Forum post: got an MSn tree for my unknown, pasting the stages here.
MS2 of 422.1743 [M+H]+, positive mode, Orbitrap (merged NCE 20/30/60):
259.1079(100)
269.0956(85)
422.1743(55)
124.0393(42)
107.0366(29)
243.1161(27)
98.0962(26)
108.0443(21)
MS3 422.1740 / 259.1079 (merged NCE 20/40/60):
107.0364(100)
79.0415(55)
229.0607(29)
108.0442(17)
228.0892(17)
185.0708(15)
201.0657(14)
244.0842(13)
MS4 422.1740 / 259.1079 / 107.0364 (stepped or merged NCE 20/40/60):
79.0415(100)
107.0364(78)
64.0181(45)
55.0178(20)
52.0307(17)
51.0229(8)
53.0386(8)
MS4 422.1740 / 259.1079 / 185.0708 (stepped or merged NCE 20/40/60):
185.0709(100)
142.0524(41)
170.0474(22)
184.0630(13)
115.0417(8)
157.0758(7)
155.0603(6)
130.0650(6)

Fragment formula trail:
C20H28N3O5S+, minus C6H13NO2S gives C14H15N2O3+, minus C8H10NO2 gives C6H5NO+
Best-fit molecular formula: C20H27N3O5S. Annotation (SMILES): C(=O)(Nc1cc(OC)ccc1OC)c1cc(S(=O)(=O)N2CCCC(C)C2)cn1C.
